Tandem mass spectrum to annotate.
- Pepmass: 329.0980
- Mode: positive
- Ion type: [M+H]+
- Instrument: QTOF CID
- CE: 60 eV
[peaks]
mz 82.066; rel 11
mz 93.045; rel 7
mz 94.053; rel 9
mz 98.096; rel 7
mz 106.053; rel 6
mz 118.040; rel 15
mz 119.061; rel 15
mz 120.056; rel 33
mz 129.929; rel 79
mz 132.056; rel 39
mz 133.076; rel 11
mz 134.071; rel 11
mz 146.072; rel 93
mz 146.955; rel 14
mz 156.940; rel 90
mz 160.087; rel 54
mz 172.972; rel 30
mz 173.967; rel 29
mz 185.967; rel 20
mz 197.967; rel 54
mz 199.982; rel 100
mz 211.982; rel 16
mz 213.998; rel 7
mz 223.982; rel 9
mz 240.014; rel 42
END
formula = C13H21BrN4O
smiles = CC1CN(c2ncncc2Br)CCN1CC(C)(C)O
